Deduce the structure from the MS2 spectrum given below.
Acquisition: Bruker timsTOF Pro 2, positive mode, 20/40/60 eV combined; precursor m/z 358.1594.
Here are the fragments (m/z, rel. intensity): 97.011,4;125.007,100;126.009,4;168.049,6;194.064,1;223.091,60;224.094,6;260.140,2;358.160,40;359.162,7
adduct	[M+H]+
formula	C19H23N3O2S
smiles	Cc1ccc(C(=O)N2CCN(CC(=O)N(C)c3ccccc3)CC2)s1
